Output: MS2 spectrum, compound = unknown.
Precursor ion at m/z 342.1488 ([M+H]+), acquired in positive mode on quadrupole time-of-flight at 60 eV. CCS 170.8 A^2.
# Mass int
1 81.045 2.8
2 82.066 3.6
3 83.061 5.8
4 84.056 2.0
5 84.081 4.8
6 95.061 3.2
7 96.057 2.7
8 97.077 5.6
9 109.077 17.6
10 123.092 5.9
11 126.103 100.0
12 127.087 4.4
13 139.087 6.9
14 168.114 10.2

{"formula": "C15H23N3O4S", "groups": "amide, piperidine", "smiles": "Cc1nc(C2CCCN(C(=O)CS(=O)(=O)C3CCCC3)C2)no1", "name": "2-(cyclopentanesulfonyl)-1-[3-(5-methyl-1,2,4-oxadiazol-3-yl)piperidin-1-yl]ethan-1-one"}
